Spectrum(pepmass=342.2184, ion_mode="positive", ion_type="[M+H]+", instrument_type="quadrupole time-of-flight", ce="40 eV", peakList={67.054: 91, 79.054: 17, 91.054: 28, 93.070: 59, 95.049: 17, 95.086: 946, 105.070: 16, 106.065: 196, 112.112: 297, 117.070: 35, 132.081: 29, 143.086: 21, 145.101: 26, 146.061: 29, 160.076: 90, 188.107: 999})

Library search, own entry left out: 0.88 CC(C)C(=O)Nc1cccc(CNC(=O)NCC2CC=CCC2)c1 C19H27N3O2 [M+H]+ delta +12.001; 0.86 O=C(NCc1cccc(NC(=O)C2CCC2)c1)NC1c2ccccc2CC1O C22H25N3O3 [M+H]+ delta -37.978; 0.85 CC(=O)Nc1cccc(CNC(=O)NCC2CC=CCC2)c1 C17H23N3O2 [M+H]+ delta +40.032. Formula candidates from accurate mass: C11H29FN7O2P (+2.0 ppm), C20H27N3O2 (+2.3 ppm), C10H28FN9OS (-3.0 ppm), C17H31ClF3N (+4.1 ppm), C18H26F3N3 (+9.5 ppm); 29 CHNOPSFCl formulas within 10 ppm. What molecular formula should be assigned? C20H27N3O2. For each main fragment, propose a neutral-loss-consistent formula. 188.107 C12H14NO+, 112.112 C7H14N+, 106.065 C7H8N+, 95.086 C7H11+, 67.054 C5H7+. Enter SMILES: C(=O)(Nc1cccc(CNC(=O)NCC2CC=CCC2)c1)C1CCC1.
